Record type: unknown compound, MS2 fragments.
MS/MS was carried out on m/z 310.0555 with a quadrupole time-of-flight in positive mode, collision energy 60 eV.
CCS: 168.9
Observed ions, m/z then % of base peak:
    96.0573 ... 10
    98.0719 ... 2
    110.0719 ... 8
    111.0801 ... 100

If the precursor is [M+H]+, then M = 310.0555 - 1.0073 = 309.0482 Da.
The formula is C13H16BrN3O (+1.8 ppm, RDBE 7).
My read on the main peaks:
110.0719 C5H8N3+, loss of C8H9BrO
96.0573 C4H6N3+, loss of C9H11BrO
So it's Cc1cc(OCc2nnc(C)n2C)cc(C)c1Br, which fits C13H16BrN3O.
